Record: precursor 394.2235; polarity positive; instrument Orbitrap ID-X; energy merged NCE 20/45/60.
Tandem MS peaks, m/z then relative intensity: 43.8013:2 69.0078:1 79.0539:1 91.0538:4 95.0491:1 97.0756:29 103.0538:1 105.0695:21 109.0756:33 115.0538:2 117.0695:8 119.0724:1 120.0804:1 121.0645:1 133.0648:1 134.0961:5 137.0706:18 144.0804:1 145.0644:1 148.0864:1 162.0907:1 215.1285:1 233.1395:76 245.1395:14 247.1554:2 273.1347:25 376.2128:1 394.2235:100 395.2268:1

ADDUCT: [M+H]+
FRAGMENTS: 273.1347 C14H17N4O2+, 245.1395 C13H17N4O+, 233.1395 C12H17N4O+, 137.0706 C7H9N2O+, 134.0961 C9H12N+, 109.0756 C6H9N2+, 105.0695 C8H9+, 97.0756 C5H9N2+
FORMULA: C22H27N5O2
RDBE: 12
GROUPS: amide; benzene ring; pyrazole; pyrimidine
SMILES: CCCc1cc(=O)n(CC(=O)NCCc2ccccc2)c(-n2nc(C)cc2C)n1
